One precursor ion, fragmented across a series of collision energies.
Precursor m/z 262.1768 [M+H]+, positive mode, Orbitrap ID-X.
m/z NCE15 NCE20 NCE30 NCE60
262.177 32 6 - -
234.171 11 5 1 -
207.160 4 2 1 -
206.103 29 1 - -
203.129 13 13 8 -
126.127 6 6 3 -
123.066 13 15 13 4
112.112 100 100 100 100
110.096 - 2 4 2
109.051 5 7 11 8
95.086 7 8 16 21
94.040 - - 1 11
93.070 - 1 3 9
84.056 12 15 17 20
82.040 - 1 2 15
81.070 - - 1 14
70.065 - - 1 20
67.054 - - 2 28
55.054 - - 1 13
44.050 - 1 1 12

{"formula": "C12H19N7", "smiles": "CNC1(CNc2nccn3nnnc23)CCCCC1", "name": "N-{[1-(methylamino)cyclohexyl]methyl}-[1,2,3,4]tetrazolo[1,5-a]pyrazin-8-amine"}
